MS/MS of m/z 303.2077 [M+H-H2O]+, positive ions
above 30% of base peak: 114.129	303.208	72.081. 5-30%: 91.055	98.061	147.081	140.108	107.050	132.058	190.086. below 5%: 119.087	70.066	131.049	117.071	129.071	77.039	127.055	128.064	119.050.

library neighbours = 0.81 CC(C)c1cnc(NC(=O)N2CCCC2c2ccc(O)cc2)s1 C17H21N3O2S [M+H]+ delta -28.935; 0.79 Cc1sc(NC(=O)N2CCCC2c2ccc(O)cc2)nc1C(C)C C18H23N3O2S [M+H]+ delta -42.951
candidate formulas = C15H29FN2O4 (-0.5 ppm), C18H28N2O3 (+3.1 ppm), C18H28F4 (-5.4 ppm), C12H29N6O2P (+6.3 ppm), C23H28O (-9.5 ppm); 15 CHNOPSFCl formulas within 10 ppm
formula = C18H28N2O3
fragments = 147.081 C10H11O+; 114.129 C7H16N+; 98.061 C5H8NO+; 91.055 C7H7+; 72.081 C4H10N+
smiles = CC(C)N(CC(C)(C)O)C(=O)NCC1CCOc2ccccc21
instrument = Bruker timsTOF Pro 2
collision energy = 20/40/60 eV combined
ccs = 169.8
